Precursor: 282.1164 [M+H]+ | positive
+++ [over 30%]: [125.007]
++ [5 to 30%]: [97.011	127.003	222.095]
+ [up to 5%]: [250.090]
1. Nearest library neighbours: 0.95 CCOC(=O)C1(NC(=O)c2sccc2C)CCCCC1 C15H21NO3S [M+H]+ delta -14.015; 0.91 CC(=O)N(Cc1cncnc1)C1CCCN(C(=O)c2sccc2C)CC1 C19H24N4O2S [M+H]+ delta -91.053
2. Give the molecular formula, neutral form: C14H19NO3S
3. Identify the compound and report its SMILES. COC(=O)C1(NC(=O)c2sccc2C)CCCCC1
4. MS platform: Bruker timsTOF Pro 2
5. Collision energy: stepped 20/40/60 eV
6. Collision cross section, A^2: 159.6
